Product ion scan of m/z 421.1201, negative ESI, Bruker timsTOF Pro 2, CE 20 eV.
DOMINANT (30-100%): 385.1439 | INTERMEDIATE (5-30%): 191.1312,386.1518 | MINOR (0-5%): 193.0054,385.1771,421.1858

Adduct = [M+Cl]-
Formula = C20H23ClN4O2
Smiles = O=C(Cc1cc(Cl)cc2c1OCC2)N1CCCC(c2n[nH]c(C3CC3)n2)C1
